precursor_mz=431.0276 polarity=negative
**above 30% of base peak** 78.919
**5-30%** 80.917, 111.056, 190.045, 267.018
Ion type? [M+HCOO]-. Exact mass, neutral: 386.0300. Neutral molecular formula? C15H19BrN2O3S. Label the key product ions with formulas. 111.056 C5H7N2O-; 78.919 Br-. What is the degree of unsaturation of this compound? 7. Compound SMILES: O=C(CN1CCS(=O)(=O)CC1)NC1(c2ccc(Br)cc2)CC1. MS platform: Bruker timsTOF Pro 2. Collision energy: 60 eV. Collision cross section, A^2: 190.4.
